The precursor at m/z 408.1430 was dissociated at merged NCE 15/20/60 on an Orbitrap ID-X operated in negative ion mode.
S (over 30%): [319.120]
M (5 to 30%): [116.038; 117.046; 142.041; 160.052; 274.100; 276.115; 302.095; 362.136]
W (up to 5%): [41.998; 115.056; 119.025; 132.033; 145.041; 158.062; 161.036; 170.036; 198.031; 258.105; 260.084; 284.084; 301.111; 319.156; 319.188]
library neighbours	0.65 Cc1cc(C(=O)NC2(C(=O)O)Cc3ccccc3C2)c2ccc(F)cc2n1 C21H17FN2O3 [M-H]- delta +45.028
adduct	[M+HCOO]-
formula	C18H17N7O2
neutral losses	CH2O2 (formic acid from the adduct) to 362.136
diagnostic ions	41.998 = cyanate
smiles	NC(=O)C1Cc2ccccc2CN1C(=O)c1cccc(-n2nnnc2N)c1
